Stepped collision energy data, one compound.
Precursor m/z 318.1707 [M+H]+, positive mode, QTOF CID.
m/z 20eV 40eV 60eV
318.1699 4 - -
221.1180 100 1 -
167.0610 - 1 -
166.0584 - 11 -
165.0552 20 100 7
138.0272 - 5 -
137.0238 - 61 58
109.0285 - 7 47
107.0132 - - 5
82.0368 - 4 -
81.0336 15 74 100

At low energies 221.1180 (C13H17O3+) dominates the spectrum; 81.0336 (C5H5O+) does so at high energies.
Q: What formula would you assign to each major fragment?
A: 221.1180 C13H17O3+, 165.0552 C9H9O3+, 109.0285 C6H5O2+, 81.0336 C5H5O+
Q: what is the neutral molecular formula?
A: C18H23NO4
Q: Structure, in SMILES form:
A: CCOc1cc(C(=O)NCc2ccco2)ccc1OCC(C)C
